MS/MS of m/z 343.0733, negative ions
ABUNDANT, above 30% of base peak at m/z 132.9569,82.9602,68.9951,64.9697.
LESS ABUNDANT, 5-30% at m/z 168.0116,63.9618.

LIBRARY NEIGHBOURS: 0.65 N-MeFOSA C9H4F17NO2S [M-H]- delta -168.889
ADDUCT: [M-H]-
CANDIDATE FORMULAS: C15H15F3N2O2S (-0.2 ppm), C13H12N8O2S (+0.5 ppm), C13H17F4O4P (+1.5 ppm); 56 CHNOPSFCl formulas within 5 ppm
FORMULA: C15H15F3N2O2S
FRAGMENTS: 68.9951 CF3-; 64.9697 HO2S-; 63.9618 O2S-
SMILES: NC(c1ccccc1)C(NS(=O)(=O)C(F)(F)F)c1ccccc1
INSTRUMENT: Orbitrap ID-X
COLLISION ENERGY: NCE 60%
